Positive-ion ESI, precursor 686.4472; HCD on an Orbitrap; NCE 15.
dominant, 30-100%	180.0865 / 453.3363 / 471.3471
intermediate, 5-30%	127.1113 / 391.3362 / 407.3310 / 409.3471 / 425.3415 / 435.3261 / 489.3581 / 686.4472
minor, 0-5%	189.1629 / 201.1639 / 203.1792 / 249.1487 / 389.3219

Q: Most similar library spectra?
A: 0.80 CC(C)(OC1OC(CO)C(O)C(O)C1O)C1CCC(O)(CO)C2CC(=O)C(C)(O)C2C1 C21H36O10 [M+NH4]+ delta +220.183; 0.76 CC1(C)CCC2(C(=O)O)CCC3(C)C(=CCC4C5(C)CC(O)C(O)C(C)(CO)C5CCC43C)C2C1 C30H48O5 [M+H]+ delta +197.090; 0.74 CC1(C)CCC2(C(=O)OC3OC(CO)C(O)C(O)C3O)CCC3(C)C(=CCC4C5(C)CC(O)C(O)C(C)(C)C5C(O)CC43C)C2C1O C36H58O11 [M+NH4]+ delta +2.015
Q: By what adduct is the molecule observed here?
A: [M+NH4]+
Q: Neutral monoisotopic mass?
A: 668.4136
Q: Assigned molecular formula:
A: C36H60O11
Q: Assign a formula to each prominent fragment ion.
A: 489.3581 C30H49O5+, 471.3471 C30H47O4+, 453.3363 C30H45O3+, 435.3261 C30H43O2+, 425.3415 C29H45O2+, 409.3471 C29H45O+, 407.3310 C29H43O+, 127.1113 C8H15O+
Q: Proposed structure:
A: CC(CCC(O)C(C)(C)O)C1CCC2(C)C3CCC4C(C)(C(=O)OC5OC(CO)C(O)C(O)C5O)C(O)CC(O)C45CC35CCC12C
